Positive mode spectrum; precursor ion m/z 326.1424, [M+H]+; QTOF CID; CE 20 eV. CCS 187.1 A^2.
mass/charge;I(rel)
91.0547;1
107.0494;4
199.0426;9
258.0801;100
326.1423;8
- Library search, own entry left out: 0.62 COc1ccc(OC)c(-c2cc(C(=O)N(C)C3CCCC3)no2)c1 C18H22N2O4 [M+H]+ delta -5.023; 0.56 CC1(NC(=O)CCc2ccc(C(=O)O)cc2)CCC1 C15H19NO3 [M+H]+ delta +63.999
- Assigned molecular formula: C16H23NO4S
- Rings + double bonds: 6
- Structural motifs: sulfone; alcohol; secondary amine; benzene ring
- Report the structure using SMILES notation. O=S(=O)(CCO)c1ccc(CNC2COC3(CCC3)C2)cc1
